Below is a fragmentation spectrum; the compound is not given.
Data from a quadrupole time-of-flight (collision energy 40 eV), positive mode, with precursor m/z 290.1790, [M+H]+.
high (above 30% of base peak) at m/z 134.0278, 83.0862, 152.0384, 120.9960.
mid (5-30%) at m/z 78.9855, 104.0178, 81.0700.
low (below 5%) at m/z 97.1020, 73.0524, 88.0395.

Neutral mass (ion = [M+H]+): 290.1790 - 1.0073 = 289.1717 Da.
We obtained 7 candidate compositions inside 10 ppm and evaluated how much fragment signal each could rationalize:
C12H21F2N5O +1.1 ppm, 82%
C14H25ClFN3 -1.3 ppm, 52%
C14H27NO3S +1.9 ppm, 100%
C15H20FN5 +5.0 ppm, 78%
Checked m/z 120.9960 again - fits C3H5O3S+ under C14H27NO3S, nothing fits under C12H21F2N5O.
Fragment-based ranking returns C14H27NO3S; error = +1.9 ppm, RDBE = 2.
The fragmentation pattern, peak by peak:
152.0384 C4H10NO3S+, loss of C10H18
134.0278 C4H8NO2S+, loss of C10H20O
120.9960 C3H5O3S+, loss of C11H23N
83.0862 C6H11+, loss of C8H17NO3S
78.9855 CH3O2S+, loss of C13H25NO
Which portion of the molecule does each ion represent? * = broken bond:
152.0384 *N(C)C(=O)CS(C)(=O)=O
120.9960 *C(=O)CS(C)(=O)=O
78.9855 *S(C)(=O)=O
Conclusion: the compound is CN(C(=O)CS(C)(=O)=O)C1CCC(C(C)(C)C)CC1, formula C14H27NO3S.
